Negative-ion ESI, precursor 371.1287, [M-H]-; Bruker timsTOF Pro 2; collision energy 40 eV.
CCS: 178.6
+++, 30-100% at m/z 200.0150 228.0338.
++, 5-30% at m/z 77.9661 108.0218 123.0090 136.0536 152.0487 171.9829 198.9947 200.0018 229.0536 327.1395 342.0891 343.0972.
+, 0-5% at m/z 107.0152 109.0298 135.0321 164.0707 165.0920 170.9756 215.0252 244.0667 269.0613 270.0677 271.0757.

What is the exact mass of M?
372.1355
Which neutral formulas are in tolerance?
C15H22FN4O4P (-0.8 ppm), C16H24N2O6S (+1.3 ppm), C15H25N4O3PS (-6.8 ppm); 105 CHNOPSFCl formulas within 10 ppm
So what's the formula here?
C16H24N2O6S
What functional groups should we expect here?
carboxylic acid, tertiary amine, sulfonamide, benzene ring, piperazine
Please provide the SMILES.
CCOc1ccc(S(=O)(=O)N2CCN(CC(=O)O)CC2)cc1OCC
